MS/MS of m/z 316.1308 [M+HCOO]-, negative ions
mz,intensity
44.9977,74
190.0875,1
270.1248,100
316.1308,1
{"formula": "C15H17N3O2", "precursor_ion": "C16H18N3O4-", "fragments": "270.1248 C15H16N3O2-", "neutral_losses": "CH2O2 (formic acid from the adduct) to 270.1248", "smiles": "CC1(C)COc2ccc(C(=O)NCc3ccn[nH]3)cc21", "instrument": "Orbitrap ID-X", "collision_energy": "NCE 15%"}
